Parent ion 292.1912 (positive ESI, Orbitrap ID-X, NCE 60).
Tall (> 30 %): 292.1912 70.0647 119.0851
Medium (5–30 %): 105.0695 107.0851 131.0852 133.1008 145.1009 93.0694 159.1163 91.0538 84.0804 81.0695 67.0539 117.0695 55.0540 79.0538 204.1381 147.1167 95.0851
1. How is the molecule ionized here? [M+H]+
2. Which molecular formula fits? C17H25NO3
3. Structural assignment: CCC1C2CCCCN3C(=O)CC(C4C(C)C(=O)OC14)C23
4. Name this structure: 2-Oxostenine
